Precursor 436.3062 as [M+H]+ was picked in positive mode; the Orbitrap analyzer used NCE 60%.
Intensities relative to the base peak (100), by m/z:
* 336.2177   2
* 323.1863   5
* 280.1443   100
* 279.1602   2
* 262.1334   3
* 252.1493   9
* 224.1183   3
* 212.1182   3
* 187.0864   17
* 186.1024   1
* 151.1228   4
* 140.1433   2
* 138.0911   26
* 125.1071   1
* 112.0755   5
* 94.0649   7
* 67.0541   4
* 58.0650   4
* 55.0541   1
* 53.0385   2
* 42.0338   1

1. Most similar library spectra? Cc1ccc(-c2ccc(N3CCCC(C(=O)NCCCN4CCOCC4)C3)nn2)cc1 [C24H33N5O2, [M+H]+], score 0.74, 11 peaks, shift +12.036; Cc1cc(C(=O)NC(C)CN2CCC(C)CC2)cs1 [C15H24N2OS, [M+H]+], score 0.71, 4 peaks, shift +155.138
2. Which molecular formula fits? C26H37N5O
3. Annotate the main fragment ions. 280.1443 C17H18N3O+, 252.1493 C16H18N3+, 138.0911 C8H12NO+, 112.0755 C6H10NO+, 94.0649 C6H8N+
4. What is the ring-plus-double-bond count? 11
5. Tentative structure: Cc1ccc(-c2ccc(N3CCCC(C(=O)NCCN(C)C4CCCCC4)C3)nn2)cc1
